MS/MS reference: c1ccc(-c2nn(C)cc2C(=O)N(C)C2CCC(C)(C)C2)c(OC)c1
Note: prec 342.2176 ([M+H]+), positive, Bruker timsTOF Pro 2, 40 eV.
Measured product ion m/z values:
peak_mz | 97.101 | 118.065 | 146.061 | 159.092 | 160.076 | 174.079 | 187.087 | 189.103 | 200.059 | 215.082 | 228.113
intensity | 5 | 2 | 4 | 3 | 3 | 7 | 24 | 12 | 41 | 100 | 3
